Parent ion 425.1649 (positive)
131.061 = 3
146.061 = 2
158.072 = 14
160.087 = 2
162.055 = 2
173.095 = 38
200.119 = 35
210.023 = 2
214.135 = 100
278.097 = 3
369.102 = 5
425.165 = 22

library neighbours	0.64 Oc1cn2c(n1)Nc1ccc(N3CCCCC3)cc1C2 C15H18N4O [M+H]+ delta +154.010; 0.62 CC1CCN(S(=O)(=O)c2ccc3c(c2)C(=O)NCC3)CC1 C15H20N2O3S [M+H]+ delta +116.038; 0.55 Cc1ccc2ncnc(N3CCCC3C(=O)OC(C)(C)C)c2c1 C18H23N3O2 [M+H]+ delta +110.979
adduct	[M+H]+
neutral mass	424.1569
candidate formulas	C22H24N4O3S (+1.7 ppm), C20H26F2N4S2 (+2.2 ppm), C21H28O7S (+4.8 ppm), C14H23F3N8O2S (-9.6 ppm); 189 CHNOPSFCl formulas within 10 ppm
formula	C22H24N4O3S
fragments	369.102 C18H17N4O3S+, 214.135 C13H16N3+, 200.119 C12H14N3+, 158.072 C9H8N3+
neutral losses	C4H8 (butene) to 369.102
smiles	CC(C)(C)c1cc(NS(=O)(=O)c2ccc3c(c2)CCC(=O)N3)n(-c2ccccc2)n1
instrument	Bruker timsTOF Pro 2
collision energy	40 eV
ccs	210.2
